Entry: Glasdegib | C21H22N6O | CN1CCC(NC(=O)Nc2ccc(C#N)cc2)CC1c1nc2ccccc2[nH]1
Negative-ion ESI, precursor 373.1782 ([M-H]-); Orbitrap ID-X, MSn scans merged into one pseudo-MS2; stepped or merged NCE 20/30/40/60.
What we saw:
{[229.1453, 100] C13H17N4-; [130.0535, 15] C8H6N2-; [117.0457, 14] C7H5N2-; [143.0614, 10] C9H7N2-; [169.0770, 5] C11H9N2-; [255.1243, 5] C14H15N4O-; [212.1190, 4] C13H14N3-; [373.1765, 4] C21H21N6O-; [172.0879, 3] C10H10N3-; [170.0723, 3] C10H8N3-; [145.0770, 3] C9H9N2-; [131.0614, 2] C8H7N2-}
